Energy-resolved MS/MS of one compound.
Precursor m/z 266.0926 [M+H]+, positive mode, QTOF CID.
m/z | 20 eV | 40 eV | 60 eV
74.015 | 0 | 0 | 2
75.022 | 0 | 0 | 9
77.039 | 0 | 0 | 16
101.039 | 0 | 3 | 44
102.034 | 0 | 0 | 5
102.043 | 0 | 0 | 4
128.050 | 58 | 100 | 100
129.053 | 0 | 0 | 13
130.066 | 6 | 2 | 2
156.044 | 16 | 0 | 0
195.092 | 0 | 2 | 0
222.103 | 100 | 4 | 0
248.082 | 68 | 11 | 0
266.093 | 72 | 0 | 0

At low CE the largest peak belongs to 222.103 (C14H12N3+); by high CE, 128.050 (C9H6N+) is largest.
FORMULA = C15H11N3O2
NAME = N-(4-hydroxypyridin-3-yl)isoquinoline-1-carboxamide
SMILES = c1cccc2c(C(=O)Nc3cnccc3O)nccc12
